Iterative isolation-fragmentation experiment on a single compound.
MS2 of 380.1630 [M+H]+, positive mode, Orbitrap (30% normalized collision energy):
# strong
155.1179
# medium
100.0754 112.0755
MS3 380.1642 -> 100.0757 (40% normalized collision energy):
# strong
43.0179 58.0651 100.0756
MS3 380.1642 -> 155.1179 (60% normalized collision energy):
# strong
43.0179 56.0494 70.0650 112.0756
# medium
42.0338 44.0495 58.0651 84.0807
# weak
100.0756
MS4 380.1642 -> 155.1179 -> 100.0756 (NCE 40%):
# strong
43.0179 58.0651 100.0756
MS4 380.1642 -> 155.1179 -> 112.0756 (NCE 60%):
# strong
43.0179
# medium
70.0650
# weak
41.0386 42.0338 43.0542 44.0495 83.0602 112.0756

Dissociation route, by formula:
C18H26N3O4S+ -(C13H16N2O3S)-> C5H10NO+
C18H26N3O4S+ -(C10H11NO3S)-> C8H15N2O+ -(C3H5N)-> C5H10NO+
C18H26N3O4S+ -(C10H11NO3S)-> C8H15N2O+ -(C2H5N)-> C6H10NO+
Question: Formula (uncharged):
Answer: C18H25N3O4S
Question: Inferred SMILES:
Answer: COC(=O)c1c(NC(=O)CN2CCCN(C(C)=O)CC2)sc2c1CCC2
